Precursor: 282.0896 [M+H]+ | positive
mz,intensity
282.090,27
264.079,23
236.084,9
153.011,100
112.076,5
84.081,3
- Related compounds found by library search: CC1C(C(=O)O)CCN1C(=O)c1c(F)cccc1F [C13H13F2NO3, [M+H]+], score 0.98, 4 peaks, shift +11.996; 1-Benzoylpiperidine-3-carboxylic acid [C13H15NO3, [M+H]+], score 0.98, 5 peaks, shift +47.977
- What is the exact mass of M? 281.0819
- Provide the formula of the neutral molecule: C14H16ClNO3
- Label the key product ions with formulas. 264.079 C14H15ClNO2+; 236.084 C13H15ClNO+; 153.011 C8H6ClO+; 112.076 C6H10NO+
- 2D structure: Cc1ccc(C(=O)N2CCCC(C(=O)O)C2)cc1Cl
- Instrument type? Bruker timsTOF Pro 2
- CE: 20 eV
- CCS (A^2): 161.8
